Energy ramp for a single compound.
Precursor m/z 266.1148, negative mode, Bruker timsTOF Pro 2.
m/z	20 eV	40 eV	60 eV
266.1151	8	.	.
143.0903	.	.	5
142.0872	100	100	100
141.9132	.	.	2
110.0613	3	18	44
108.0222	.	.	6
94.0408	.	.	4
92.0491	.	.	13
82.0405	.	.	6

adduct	[M-H]-
formula	C12H17N3O4
smiles	COC(C(=O)Nc1ccn(CC(=O)O)n1)C1CCC1
